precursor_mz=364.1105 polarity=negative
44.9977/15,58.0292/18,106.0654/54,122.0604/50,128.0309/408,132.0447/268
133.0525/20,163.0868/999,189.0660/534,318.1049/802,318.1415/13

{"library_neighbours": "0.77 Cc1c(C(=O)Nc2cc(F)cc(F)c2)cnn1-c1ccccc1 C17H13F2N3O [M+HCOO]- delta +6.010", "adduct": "[M+HCOO]-", "formula": "C16H15F2N3O2", "precursor_ion": "C17H16F2N3O4-", "fragments": "318.1049 C16H14F2N3O2-, 189.0660 C10H9N2O2-, 163.0868 C9H11N2O-", "neutral_losses": "CH2O2 (formic acid from the adduct) to 318.1049", "smiles": "CNC(=O)Cc1ccc(NC(=O)Nc2c(F)cccc2F)cc1", "instrument": "Orbitrap ID-X", "collision_energy": "NCE 15/20/60 merged"}
